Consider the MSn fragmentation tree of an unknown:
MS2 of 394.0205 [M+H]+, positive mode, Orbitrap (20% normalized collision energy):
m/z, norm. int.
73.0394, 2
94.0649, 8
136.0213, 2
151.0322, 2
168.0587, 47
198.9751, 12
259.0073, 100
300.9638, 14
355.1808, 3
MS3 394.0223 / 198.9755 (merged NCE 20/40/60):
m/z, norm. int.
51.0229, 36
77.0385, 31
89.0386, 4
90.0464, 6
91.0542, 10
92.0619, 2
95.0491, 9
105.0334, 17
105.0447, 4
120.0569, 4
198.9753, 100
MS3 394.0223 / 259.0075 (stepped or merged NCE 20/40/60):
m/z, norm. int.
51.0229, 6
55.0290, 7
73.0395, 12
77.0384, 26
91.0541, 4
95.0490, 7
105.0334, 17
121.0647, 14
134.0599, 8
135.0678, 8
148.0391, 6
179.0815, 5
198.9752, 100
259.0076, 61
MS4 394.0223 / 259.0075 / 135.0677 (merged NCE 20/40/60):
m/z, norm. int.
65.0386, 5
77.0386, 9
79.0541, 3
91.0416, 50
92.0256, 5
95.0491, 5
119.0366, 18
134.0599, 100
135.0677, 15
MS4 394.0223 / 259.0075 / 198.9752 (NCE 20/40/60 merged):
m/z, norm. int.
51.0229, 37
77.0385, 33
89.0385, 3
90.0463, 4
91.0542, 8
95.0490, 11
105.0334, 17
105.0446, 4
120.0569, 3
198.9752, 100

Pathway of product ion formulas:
C16H17BrN3O2S+, minus C8H9N3OS gives C8H8BrO+
C16H17BrN3O2S+, minus C7H5NS gives C9H12BrN2O2+, minus CH3BrNO gives C8H9NO+
C16H17BrN3O2S+, minus C7H5NS gives C9H12BrN2O2+, minus CH4N2O gives C8H8BrO+
formula: C16H16BrN3O2S
smiles: COc1ccc(CC(=O)NNC(=S)Nc2ccccc2)cc1Br
